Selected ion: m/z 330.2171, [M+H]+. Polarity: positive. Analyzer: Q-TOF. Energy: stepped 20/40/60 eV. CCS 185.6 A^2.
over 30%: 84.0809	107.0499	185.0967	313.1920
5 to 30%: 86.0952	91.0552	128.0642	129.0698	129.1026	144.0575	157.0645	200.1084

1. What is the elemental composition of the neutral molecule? C19H27N3O2
2. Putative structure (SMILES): CC(NC1CC1)C(=O)N1CCC2(CC1)CC(N)c1ccccc1O2
